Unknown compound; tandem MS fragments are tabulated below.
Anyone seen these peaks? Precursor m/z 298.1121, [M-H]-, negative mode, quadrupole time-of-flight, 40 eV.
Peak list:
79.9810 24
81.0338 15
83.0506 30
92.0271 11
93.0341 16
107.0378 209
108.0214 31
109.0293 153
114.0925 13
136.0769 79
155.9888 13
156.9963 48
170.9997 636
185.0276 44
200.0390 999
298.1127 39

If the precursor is [M-H]-, then M = 298.1121 + 1.0073 = 299.1194 Da.
Got 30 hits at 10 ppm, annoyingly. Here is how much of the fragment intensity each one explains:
C12H15F2N5O2 0.0 ppm, 96%
C14H21NO4S +0.8 ppm, 100%
C8H22N5O3PS +4.3 ppm, 98%
C10H17N7O2S +9.8 ppm, 100%
Fragment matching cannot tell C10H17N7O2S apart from C14H21NO4S; the correct formula is C14H21NO4S (+0.8 ppm, RDBE 5).
Explained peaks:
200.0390 C8H10NO3S-, loss of C6H10O
185.0276 C8H9O3S-, loss of C6H11NO
170.9997 C6H5NO3S-, loss of C8H15O
156.9963 C6H5O3S-, loss of C8H15NO
Substructure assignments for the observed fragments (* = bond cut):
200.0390 *NS(=O)(=O)c1cccc(OCC)c1
185.0276 *S(=O)(=O)c1cccc(OCC)c1
170.9997 *NS(=O)(=O)c1cccc(O*)c1
156.9963 *Oc1cccc(S(*)(=O)=O)c1
We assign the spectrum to 3-ethoxy-N-{[(1R,2S)-2-hydroxycyclopentyl]methyl}benzene-1-sulfonamide, formula C14H21NO4S, SMILES CCOc1cccc(S(=O)(=O)NCC2CCCC2O)c1.
